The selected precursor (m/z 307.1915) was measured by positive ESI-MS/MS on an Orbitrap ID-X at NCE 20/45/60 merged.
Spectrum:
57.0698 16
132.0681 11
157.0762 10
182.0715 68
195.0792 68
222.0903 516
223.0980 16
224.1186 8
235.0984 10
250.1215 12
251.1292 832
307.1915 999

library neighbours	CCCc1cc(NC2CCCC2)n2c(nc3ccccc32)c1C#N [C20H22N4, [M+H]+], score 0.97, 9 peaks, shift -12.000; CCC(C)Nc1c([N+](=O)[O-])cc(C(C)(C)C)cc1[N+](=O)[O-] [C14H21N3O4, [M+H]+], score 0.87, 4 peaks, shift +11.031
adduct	[M+H]+
formula	C19H22N4
precursor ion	C19H23N4+
smiles	C(C)Cc1cc(NC(C)CC)n2c(nc3ccccc32)c1C#N
